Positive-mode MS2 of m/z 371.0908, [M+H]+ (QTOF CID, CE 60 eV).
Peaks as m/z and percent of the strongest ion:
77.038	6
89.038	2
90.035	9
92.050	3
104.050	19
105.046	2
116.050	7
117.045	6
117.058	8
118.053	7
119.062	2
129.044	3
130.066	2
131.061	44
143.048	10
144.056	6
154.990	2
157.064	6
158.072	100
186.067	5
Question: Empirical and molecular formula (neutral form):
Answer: C18H15ClN4O3
Question: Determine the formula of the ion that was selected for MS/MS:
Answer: C18H16ClN4O3+
Question: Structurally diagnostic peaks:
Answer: 77.038 = phenyl
Question: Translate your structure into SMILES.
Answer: COC(=O)c1ccc(NC(=O)c2cncc(-c3cnn(C)c3)c2)cc1Cl
